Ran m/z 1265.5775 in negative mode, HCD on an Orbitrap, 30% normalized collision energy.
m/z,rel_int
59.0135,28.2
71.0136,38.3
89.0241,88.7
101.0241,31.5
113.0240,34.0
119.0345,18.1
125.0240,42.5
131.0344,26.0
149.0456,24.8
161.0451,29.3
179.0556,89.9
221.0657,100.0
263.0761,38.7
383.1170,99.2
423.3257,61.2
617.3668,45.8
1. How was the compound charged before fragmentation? [M-H]-
2. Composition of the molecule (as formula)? C59H94O29
3. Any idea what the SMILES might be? CC1(C)CCC2(C(=O)OC3OC(COC4OC(CO)C(O)C(O)C4OC4OC(CO)C(O)C(O)C4O)C(O)C(OC4OC(CO)C(O)C(O)C4O)C3O)CCC3(C)C(=CCC4C5(C)CCC(OC6OCC(O)C(O)C6O)C(C)(C(=O)O)C5CCC43C)C2C1
4. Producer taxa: Dianthus versicolor, Dianthus japonicus, among others
